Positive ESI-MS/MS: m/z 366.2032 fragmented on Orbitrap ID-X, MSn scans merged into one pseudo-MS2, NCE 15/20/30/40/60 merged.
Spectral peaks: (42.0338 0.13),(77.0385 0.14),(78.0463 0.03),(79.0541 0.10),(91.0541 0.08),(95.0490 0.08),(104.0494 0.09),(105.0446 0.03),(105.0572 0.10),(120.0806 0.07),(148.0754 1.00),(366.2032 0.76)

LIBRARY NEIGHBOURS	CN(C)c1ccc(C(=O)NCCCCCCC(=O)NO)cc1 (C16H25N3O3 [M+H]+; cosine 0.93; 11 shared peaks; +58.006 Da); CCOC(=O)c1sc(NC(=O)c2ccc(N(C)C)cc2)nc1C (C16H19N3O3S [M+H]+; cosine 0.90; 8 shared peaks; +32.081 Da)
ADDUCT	[M+H]+
CANDIDATE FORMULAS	C19H23N7O (-1.3 ppm), C17H33FNO2PS (+1.5 ppm), C21H26F3NO (-2.0 ppm), C13H28ClN7O3 (+4.7 ppm); 19 CHNOPSFCl formulas within 5 ppm
FORMULA	C19H23N7O
FRAGMENTS	148.0754 C9H10NO+; 105.0572 C7H7N+; 79.0541 C6H7+; 77.0385 C6H5+; 42.0338 C2H4N+
SMILES	Cc1cc(N2CCN(C(=O)c3ccc(N(C)C)cc3)CC2)nc2nncn12
NAME	N,N-DIMETHYL-4-(4-{5-METHYL-[1,2,4]TRIAZOLO[4,3-A]PYRIMIDIN-7-YL}PIPERAZINE-1-CARBONYL)ANILINE
